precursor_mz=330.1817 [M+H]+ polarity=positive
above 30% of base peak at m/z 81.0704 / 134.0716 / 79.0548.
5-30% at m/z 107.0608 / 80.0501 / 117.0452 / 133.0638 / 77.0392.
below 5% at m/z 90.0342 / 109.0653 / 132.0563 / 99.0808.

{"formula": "C18H23N3O3", "rdbe": "9", "smiles": "CC(C)n1cc2cc(NC(=O)C3CCC(C(=O)O)CC3)ccc2n1", "instrument": "Bruker timsTOF Pro 2", "collision_energy": "60 eV", "ccs": "193.5"}
